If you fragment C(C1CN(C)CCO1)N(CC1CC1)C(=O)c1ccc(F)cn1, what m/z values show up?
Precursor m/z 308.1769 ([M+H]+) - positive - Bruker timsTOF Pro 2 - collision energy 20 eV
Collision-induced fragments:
308.1773	100
254.1302	54
112.0760	11
168.1384	9
114.0914	7
142.1231	6
209.1086	6
180.0820	5
88.0760	5
236.1194	2
CCS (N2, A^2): 168.6
